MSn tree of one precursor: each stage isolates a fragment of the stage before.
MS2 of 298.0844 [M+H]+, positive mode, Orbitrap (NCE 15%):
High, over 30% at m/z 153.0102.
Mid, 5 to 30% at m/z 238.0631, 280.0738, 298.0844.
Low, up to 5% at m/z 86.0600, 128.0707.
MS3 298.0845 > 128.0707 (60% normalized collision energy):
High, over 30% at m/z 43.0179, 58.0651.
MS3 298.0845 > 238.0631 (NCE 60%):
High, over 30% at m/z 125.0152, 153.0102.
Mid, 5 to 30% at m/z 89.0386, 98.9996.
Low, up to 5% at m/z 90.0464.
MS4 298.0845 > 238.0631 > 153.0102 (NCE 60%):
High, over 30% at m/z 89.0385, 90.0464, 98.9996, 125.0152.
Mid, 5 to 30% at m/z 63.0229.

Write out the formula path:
C14H17ClNO4+ -(C8H7ClO2)-> C6H10NO2+
C14H17ClNO4+ -(C2H4O2)-> C12H13ClNO2+ -(C4H7NO)-> C8H6ClO+
1. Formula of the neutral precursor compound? C14H16ClNO4
2. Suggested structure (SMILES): N1(C(=O)c2cccc(C)c2Cl)CCOCC1CC(=O)O
